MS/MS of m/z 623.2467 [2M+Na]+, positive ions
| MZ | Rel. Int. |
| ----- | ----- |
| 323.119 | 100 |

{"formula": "C14H18F2N2O3", "instrument": "Bruker timsTOF Pro 2", "collision_energy": "60 eV", "ccs": "237.1"}
